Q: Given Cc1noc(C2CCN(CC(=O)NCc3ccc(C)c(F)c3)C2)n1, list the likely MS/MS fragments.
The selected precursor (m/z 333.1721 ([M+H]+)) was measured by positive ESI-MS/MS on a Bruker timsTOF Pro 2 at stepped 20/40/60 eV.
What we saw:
>30%: 166.098; 333.172 [C17H22FN4O2+]
5-30%: 82.066 [C5H8N+]; 110.061; 123.062 [C8H8F+]
<5%: 69.045 [C3H5N2+]
